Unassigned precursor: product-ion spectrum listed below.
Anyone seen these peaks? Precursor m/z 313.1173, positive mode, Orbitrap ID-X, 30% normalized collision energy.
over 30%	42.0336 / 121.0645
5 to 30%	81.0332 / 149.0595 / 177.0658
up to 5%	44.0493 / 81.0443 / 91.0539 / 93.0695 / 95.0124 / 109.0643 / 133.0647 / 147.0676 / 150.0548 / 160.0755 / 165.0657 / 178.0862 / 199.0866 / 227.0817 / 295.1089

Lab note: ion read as [M+H]+, so M = 313.1173 - 1.0073 = 312.1100 Da.
Candidates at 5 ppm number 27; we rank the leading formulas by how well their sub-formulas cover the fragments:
C11H17N6O3P +0.2 ppm, 99%
C12H17ClN6O2 -0.4 ppm, 99%
C10H13FN8O3 +1.8 ppm, 99%
C17H16N2O4 -3.2 ppm, 99%
C15H15F3N2O2 +4.7 ppm, 98%
Rather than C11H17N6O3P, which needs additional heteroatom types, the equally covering C17H16N2O4 is selected (-3.2 ppm, RDBE 11).
Fragment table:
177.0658 C9H9N2O2+, loss of C8H8O2
165.0657 C8H9N2O2+, loss of C9H8O2
160.0755 C10H10NO+, loss of C7H7NO3
149.0595 C9H9O2+, loss of C8H8N2O2
121.0645 C8H9O+, loss of C9H8N2O3
93.0695 C7H9+, loss of C10H8N2O4
42.0336 C2H4N+, loss of C15H13NO4
Fragment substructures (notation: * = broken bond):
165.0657 *NCc1cc(-c2ccco2)on1
149.0595 *C(=O)COc1ccccc1C
121.0645 *COc1ccccc1C
93.0695 *c1ccccc1C
Hence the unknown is Cc1ccccc1OCC(=O)NCc1cc(-c2ccco2)on1, corresponding to C17H16N2O4.
